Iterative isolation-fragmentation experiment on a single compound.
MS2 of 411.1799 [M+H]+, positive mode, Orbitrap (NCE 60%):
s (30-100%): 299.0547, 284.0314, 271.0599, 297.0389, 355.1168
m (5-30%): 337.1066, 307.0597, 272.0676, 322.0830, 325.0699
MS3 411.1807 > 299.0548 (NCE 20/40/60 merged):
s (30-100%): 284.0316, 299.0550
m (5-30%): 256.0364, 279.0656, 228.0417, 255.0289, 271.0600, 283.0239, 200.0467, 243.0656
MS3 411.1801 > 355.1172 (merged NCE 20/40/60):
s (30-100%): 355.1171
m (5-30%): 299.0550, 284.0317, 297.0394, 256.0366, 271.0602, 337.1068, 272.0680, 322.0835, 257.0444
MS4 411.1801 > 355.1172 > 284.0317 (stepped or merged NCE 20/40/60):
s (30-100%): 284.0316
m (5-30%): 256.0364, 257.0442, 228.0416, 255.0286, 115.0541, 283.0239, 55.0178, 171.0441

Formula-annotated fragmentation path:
C24H27O6+ -(C8H16)-> C16H11O6+
C24H27O6+ -(C4H8)-> C20H19O6+ -(C5H11)-> C15H8O6+
FORMULA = C24H26O6
SMILES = COc1c(O)cc2oc3cc(O)c4c(c3c(=O)c2c1CC=C(C)C)OC(C)(C)CC4
NAME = 1-Isomangostin
REPORTED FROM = Garcinia mangostana
